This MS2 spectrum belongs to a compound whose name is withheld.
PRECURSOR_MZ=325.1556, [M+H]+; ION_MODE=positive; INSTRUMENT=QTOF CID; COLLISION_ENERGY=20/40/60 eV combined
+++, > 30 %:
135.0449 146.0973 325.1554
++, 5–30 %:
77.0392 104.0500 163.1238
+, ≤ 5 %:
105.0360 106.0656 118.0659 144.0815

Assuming [M+H]+, subtracting the adduct gives 325.1556 - 1.0073 = 324.1483 Da for the neutral.
For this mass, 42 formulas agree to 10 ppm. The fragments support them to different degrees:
C16H21FN2O4 -0.7 ppm, 98%
C19H20N2O3 +2.9 ppm, 98%
C14H21ClN6O +5.5 ppm, 98%
C13H21N6O2P +6.1 ppm, 98%
C16H24N2O3S -7.5 ppm, 98%
Tied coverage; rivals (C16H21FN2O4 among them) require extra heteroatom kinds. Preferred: C19H20N2O3, +2.9 ppm, RDBE 11.
Annotated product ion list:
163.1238 C10H15N2+, loss of C9H6O3
146.0973 C10H12N+, loss of C9H9NO3
135.0449 C8H7O2+, loss of C11H14N2O; methylenedioxybenzyl or methoxybenzoyl
104.0500 C7H6N+, loss of C12H15NO3
77.0392 C6H5+, loss of C13H16N2O3; phenyl
Putative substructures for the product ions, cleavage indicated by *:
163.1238 *NC1CCN(c2ccccc2)C1
146.0973 *C1CCN(c2ccccc2)C1
135.0449 *Cc1ccc2c(c1)OCO2
77.0392 *c1ccccc1
Structure: c1(CC(=O)NC2CCN(c3ccccc3)C2)ccc2c(c1)OCO2 (C19H20N2O3).
